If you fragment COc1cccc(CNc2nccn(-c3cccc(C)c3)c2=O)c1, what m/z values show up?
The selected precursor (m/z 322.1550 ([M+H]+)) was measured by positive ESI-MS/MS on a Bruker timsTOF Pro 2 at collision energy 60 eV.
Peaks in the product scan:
over 30%: 77.039 [C6H5+], 91.055 [C7H7+], 121.066 [C8H9O+]. 5 to 30%: 65.039 [C5H5+], 78.047 [C6H6+], 106.042.
